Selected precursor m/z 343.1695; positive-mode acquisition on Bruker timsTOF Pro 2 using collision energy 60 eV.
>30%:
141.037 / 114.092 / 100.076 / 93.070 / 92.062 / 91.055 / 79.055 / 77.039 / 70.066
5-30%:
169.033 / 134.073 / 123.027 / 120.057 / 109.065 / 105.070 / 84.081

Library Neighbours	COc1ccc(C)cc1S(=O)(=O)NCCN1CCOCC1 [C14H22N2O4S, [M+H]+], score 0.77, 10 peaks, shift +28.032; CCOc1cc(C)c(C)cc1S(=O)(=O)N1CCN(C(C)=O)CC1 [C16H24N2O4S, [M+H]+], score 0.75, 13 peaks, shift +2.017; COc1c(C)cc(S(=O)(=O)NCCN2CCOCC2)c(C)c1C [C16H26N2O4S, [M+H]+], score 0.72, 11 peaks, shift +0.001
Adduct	[M+H]+
Formula	C16H26N2O4S
Diagnostic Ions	100.076 = methylene-morpholinium; 77.039 = phenyl
Groups	tertiary amine; sulfonamide; benzene ring; morpholine
Smiles	CCOc1cc(C)c(C)cc1S(=O)(=O)NCCN1CCOCC1
